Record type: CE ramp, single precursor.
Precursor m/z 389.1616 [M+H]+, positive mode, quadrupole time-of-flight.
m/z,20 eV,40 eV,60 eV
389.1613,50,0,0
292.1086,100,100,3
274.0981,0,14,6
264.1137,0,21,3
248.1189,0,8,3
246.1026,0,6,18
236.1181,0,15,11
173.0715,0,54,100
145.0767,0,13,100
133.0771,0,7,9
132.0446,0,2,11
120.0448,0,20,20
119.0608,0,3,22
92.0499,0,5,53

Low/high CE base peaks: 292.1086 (C17H14N3O2+) / 173.0715 (C10H9N2O+).
Formula: C22H20N4O3
Smiles: Cc1cccn2c(=O)cc(CNc3ccccc3C(=O)NCc3ccco3)nc12
